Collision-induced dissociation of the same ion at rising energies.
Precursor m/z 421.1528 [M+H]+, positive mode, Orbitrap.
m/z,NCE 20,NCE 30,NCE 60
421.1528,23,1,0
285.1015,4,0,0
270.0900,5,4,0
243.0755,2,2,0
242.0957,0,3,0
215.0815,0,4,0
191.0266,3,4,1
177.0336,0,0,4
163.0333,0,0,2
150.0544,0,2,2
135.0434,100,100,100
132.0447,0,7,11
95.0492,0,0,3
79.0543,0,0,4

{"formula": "C19H24N4O5S", "smiles": "CCn1cnc(S(=O)(=O)N2CCC(C(=O)NCc3ccc4c(c3)OCO4)CC2)c1", "name": "N-[(2H-1,3-BENZODIOXOL-5-YL)METHYL]-1-[(1-ETHYL-1H-IMIDAZOL-4-YL)SULFONYL]PIPERIDINE-4-CARBOXAMIDE"}
